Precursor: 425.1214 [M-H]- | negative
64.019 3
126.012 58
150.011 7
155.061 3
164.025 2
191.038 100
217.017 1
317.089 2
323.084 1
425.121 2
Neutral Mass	426.1281
Candidate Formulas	C22H23ClN4OS (+1.3 ppm), C12H24ClN8O5P (-2.1 ppm), C22H22F4O2S (+2.4 ppm), C19H18F4N4O3 (-6.6 ppm); 240 CHNOPSFCl formulas within 10 ppm
Formula	C22H23ClN4OS
Precursor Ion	C22H22ClN4OS-
Smiles	Cc1c(C(=O)Nc2ccc(CN3CCSCC3)cc2)cnn1-c1cccc(Cl)c1
Instrument	Bruker timsTOF Pro 2
Collision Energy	40 eV
Ccs	219.8
